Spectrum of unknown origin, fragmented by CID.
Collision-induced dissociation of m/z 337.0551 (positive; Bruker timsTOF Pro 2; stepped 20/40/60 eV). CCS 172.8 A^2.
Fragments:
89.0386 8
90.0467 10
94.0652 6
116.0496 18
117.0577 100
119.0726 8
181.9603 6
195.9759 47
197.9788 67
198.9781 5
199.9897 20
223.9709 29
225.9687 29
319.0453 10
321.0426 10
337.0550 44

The [M+H]+ assignment implies a neutral mass of 337.0551 - 1.0073 = 336.0478 Da.
Elemental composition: C15H17BrN2O2, +1.4 ppm, RDBE 8.
MS2 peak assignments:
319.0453 C15H16BrN2O+, loss of water (H2O)
223.9709 C9H7BrNO+, loss of C6H11NO
197.9788 C7H7BrN2+, loss of C8H11O2
195.9759 C8H7BrN+, loss of C7H11NO2
181.9603 C7H5BrN+, loss of C8H13NO2
119.0726 C8H9N+, loss of C7H9BrNO2
117.0577 C8H7N+, loss of C7H11BrNO2
116.0496 C8H6N+, loss of C7H12BrNO2
94.0652 C6H8N+, loss of C9H10BrNO2
Interpreted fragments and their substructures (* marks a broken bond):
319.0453 *C1CN(C(=O)C2(c3cncc(Br)c3)CC2)CC12CC2
223.9709 *C(=O)C1(c2cncc(Br)c2)CC1
195.9759 *C1(c2cncc(Br)c2)CC1
119.0726 *c1cncc(C2(*)CC2)c1
Taken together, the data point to 5-[1-(5-bromopyridin-3-yl)cyclopropanecarbonyl]-5-azaspiro[2.4]heptan-7-ol (C15H17BrN2O2; O=C(N1CC(O)C2(CC2)C1)C1(c2cncc(Br)c2)CC1).
